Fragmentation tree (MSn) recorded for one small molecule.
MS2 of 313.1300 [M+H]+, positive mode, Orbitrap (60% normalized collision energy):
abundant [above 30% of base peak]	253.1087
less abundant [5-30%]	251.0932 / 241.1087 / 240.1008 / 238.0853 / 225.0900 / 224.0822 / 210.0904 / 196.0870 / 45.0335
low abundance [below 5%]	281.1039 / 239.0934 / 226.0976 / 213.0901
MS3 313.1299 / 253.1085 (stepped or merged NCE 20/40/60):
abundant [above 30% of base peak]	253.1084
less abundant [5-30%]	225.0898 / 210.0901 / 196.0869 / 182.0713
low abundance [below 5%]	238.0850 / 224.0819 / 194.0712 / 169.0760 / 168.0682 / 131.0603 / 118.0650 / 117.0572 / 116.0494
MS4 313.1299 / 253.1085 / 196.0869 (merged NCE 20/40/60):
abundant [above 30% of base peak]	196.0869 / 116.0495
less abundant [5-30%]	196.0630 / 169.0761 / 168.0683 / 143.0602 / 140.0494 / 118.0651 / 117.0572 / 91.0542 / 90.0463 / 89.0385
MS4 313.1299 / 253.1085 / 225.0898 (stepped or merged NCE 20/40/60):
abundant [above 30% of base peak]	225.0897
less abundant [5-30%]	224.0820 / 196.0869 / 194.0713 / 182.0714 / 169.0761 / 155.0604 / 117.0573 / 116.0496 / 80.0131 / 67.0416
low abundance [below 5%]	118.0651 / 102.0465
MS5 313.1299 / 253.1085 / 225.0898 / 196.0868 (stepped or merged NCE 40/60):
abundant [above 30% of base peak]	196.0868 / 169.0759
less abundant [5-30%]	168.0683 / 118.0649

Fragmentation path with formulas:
C16H17N4O3+, minus C2H4O2 gives C14H13N4O+, minus C2H3NO gives C12H10N3+
C16H17N4O3+, minus C2H4O2 gives C14H13N4O+, minus CH2N gives C13H11N3O+, minus CHO gives C12H10N3+
1. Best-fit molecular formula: C16H16N4O3
2. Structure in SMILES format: COCC(=O)Nc1ccc(-c2cn3nc(OC)ccc3n2)cc1
